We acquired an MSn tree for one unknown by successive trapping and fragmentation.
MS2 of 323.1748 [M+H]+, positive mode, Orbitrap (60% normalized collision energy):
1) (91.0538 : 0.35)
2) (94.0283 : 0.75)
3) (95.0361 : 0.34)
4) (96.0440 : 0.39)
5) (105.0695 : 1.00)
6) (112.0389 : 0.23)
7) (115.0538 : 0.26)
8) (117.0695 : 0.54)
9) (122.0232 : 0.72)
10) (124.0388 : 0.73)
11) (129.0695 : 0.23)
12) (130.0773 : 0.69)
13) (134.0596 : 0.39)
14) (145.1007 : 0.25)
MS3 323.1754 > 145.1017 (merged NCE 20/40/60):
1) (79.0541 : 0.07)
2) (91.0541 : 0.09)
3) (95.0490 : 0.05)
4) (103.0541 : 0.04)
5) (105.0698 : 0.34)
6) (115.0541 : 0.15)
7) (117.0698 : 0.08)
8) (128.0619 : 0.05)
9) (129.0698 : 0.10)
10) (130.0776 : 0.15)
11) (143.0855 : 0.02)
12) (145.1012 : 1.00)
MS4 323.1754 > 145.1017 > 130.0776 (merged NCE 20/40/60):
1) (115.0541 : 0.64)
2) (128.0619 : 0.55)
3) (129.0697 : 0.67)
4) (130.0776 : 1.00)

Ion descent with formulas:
C20H23N2O2+ -(C9H10N2O2)-> C11H13+ -(CH3)-> C10H10+
Question: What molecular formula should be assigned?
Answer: C20H22N2O2
Question: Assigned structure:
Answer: Cc1ccccc1C1CC(N(C(=O)c2cncc(O)c2)C2CC2)C1
Question: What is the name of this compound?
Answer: N-cyclopropyl-5-hydroxy-N-[3-(2-methylphenyl)cyclobutyl]pyridine-3-carboxamide
